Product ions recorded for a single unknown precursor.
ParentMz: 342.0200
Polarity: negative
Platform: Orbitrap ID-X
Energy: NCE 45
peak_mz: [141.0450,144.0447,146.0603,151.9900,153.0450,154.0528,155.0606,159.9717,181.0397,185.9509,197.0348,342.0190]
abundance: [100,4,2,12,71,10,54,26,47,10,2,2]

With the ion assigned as [M-H]-, the free molecule has mass 342.0200 + 1.0073 = 343.0273.
With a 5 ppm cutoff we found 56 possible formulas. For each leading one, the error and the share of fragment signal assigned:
C8H15ClN5O4PS +0.5 ppm, 100%
C7H9Cl2F2N9O -0.7 ppm, 100%
C16H11ClN3O2P -1.4 ppm, 100%
C17H11Cl2N3O -1.9 ppm, 100%
C11H8F2N5O4P -2.7 ppm, 97%
Candidate C17H11Cl2N3O preferred (-1.9 ppm, RDBE 13); candidates such as C7H9Cl2F2N9O achieve the same coverage only with more heteroatom kinds.
Main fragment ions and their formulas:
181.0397 C11H5N2O-, loss of C6H5Cl2N
159.9717 C6H4Cl2N-, loss of C11H6N2O
155.0606 C10H7N2-, loss of C7H3Cl2NO
153.0450 C10H5N2-, loss of C7H5Cl2NO
141.0450 C9H5N2-, loss of C8H5Cl2NO
Pretty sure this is N#Cc1cn(CC(=O)Nc2cccc(Cl)c2Cl)c2ccccc12 - formula checks out as C17H11Cl2N3O.
Other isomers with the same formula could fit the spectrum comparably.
